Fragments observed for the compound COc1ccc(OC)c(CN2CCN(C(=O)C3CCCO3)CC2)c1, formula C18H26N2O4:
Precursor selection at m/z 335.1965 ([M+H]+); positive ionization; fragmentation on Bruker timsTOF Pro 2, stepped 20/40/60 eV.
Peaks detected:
data = [(77.0392, 0.09), (78.0467, 0.05), (91.0547, 0.21), (106.0418, 0.03), (121.0653, 0.51), (123.0810, 0.08), (151.0760, 1.00), (335.1970, 0.21)]
CCS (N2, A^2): 183.5
